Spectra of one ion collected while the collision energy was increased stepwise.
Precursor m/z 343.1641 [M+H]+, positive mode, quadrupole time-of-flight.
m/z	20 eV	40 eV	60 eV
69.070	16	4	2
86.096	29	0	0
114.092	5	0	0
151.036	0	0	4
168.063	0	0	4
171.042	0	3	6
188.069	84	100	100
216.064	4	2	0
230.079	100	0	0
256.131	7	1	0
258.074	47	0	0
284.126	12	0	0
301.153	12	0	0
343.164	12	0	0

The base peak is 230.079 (C11H11F3NO+) when the collision energy is low and 188.069 (C9H9F3N+) when it is high.
Question: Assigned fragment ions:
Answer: 301.153 C15H20F3N2O+, 284.126 C15H17F3NO+, 258.074 C12H11F3NO2+, 230.079 C11H11F3NO+, 188.069 C9H9F3N+, 86.096 C5H12N+, 69.070 C5H9+
Question: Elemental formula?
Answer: C17H21F3N2O2
Question: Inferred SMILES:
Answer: CC(NC(=O)C(C)(NC(C)=O)c1cccc(C(F)(F)F)c1)C1CC1
